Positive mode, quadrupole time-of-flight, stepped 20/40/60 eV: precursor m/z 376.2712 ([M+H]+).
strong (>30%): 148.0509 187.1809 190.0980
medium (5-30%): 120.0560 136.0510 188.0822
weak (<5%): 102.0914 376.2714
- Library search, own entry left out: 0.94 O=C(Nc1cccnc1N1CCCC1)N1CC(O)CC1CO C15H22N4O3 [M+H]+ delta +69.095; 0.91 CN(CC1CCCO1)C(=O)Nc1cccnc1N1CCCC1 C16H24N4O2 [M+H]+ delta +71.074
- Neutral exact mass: 375.2634
- What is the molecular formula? C20H33N5O2
- Candidate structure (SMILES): CCCC1CN(C(=O)Nc2cccnc2N2CCCC2)CCN1CCOC
- Known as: 4-(2-methoxyethyl)-3-propyl-N-[2-(pyrrolidin-1-yl)pyridin-3-yl]piperazine-1-carboxamide
